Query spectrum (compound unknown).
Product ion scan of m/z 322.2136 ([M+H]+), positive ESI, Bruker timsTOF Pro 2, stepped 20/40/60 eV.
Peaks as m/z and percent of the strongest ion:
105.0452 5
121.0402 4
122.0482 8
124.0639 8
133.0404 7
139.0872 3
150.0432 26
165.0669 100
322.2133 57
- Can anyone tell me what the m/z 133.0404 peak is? C7H5N2O+
- The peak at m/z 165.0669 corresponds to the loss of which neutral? C9H19NO
- What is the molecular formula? C17H27N3O3
- Substructures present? methoxy, urea, pyridine
- Structure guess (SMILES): COc1ccc(NC(=O)NC2CCOC(CC(C)C)C2)c(C)n1
